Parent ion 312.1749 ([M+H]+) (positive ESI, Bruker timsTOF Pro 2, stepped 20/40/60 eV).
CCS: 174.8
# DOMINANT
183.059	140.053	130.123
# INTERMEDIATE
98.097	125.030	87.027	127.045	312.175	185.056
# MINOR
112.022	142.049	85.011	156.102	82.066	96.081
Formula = C15H25N3O2S
Smiles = CCc1cnc(CCNC(=O)N2CCC(C)C(OC)C2)s1
